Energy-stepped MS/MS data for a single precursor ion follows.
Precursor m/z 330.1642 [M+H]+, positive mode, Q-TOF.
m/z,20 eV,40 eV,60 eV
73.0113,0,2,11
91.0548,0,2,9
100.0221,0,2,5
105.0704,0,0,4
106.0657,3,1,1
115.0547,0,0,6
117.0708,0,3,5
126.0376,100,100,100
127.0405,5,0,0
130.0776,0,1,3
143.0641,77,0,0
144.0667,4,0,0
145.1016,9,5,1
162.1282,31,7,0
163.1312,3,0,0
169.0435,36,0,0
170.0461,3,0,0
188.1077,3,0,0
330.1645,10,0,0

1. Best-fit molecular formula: C18H23N3OS
2. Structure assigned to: 3-(2,2-dimethyl-1-phenylcyclopropyl)-1-[1-(4-methyl-1,3-thiazol-2-yl)ethyl]urea
3. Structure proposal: Cc1csc(C(C)NC(=O)NC2(c3ccccc3)CC2(C)C)n1
